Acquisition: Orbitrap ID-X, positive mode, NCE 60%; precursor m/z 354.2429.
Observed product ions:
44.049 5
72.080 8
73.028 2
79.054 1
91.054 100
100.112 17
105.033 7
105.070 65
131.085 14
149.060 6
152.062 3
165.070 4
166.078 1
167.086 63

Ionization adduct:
[M+H]+
Computed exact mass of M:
353.2355
Formula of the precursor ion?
C23H32NO2+
Assign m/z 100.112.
C6H14N+
Loss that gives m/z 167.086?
C10H21NO2
Elemental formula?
C23H31NO2
Rings/DBs:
9
Class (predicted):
Benzene and substituted derivatives / Diphenylmethanes
Molecular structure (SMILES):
CCCC(C(=O)OCCN(CC)CC)(c1ccccc1)c1ccccc1
Known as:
proadifen
